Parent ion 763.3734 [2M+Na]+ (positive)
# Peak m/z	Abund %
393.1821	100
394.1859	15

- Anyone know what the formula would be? C18H30N2O4S
- PRECURSOR_FORMULA: C36H60N4NaO8S2+
- MS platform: Bruker timsTOF Pro 2
- CE: 40 eV
- Collision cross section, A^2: 266.6
